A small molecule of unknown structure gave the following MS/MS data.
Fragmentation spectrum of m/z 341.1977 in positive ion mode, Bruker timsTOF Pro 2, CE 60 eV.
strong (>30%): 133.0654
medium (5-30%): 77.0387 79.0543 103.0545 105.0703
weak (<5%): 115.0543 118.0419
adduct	[M+H]+
neutral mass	340.1899
precursor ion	C19H25N4O2+
fragments	133.0654 C9H9O+, 105.0703 C8H9+, 79.0543 C6H7+
diagnostic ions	77.0387 = phenyl
formula	C19H24N4O2
rdbe	10
groups	amide, tertiary amine, benzene ring, pyrrolidine, pyrazole
smiles	CNC(=O)C1CN(Cc2ccc3c(c2)CCO3)CC1c1cnn(C)c1
